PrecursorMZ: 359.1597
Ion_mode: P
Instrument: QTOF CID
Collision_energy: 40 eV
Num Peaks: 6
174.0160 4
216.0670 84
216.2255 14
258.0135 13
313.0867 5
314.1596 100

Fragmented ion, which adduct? [M+H]+
So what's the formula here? C19H22N2O5
SMILES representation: O=C1CC(Cc2ccc(C(=O)NC3CCC(C(=O)O)CC3)cc2)C(=O)N1
What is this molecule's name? 4-{4-[(2,5-dioxopyrrolidin-3-yl)methyl]benzamido}cyclohexane-1-carboxylic acid
